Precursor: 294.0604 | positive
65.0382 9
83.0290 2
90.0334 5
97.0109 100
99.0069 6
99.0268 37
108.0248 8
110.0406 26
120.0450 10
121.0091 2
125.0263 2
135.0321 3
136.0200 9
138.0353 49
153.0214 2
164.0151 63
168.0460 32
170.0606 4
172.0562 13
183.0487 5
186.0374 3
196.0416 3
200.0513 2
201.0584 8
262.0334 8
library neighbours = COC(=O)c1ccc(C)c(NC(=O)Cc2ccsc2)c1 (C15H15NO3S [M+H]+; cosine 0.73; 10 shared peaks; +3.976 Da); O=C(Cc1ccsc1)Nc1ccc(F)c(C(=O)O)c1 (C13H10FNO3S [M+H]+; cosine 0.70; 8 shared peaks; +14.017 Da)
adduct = [M+H]+
neutral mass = 293.0522
formula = C14H12FNO3S
precursor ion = C14H13FNO3S+
fragments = 168.0460 C8H7FNO2+; 164.0151 C8H3FNO2+; 138.0353 C7H5FNO+; 99.0268 C5H7S+; 97.0109 C5H5S+
rdbe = 9
smiles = COC(=O)c1ccc(F)c(NC(=O)Cc2cccs2)c1
instrument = Bruker timsTOF Pro 2
collision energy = 40 eV
ccs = 166.6
